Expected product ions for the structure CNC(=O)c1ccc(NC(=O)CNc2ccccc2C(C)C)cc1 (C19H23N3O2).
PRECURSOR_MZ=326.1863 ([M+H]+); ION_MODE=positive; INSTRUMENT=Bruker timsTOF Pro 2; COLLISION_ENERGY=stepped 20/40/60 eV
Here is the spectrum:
106.0658 22
118.0656 29
120.0449 25
121.0768 14
132.0813 25
133.0891 62
148.1127 100
151.0872 55
CCS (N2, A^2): 187.7
